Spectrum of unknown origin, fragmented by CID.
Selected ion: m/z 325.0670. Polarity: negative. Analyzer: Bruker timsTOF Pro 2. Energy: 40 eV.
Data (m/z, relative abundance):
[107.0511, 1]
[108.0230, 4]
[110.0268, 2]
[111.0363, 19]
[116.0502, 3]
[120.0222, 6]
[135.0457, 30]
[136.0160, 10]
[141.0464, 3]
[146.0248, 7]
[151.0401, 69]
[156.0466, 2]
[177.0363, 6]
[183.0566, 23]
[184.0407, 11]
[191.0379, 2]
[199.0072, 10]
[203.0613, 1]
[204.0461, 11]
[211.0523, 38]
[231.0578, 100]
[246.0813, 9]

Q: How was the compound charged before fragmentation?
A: [M-H]-
Q: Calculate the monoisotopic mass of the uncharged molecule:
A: 326.0737
Q: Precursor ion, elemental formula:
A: C14H14FN2O4S-
Q: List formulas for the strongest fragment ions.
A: 199.0072 C8H7O4S-; 135.0457 C8H7O2-; 111.0363 C5H4FN2-
Q: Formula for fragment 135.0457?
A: C8H7O2-
Q: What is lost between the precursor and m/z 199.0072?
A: C6H7FN2
Q: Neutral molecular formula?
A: C14H15FN2O4S
Q: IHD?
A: 8
Q: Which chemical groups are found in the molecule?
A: methoxy, aniline nitrogen, sulfonamide, benzene ring, pyridine, aryl fluoride
Q: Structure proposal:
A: COc1cc(C)c(S(=O)(=O)Nc2ccc(F)cn2)cc1OC
